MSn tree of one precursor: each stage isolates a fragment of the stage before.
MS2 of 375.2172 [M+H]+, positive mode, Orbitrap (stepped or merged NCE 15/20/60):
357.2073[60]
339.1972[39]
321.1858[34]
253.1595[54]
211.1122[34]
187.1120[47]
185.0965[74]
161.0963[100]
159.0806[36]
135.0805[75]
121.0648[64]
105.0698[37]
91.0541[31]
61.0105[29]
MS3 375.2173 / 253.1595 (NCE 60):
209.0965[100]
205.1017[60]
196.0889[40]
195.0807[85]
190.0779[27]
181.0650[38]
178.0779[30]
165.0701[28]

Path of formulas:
C22H31O5+, minus C4H10O4 gives C18H21O+
formula	C22H30O5
smiles	CC1CC2C(C(O)CC3(C)C2CCC3(O)C(=O)CO)C2(C)C=CC(=O)C=C12
name	methylprednisolone
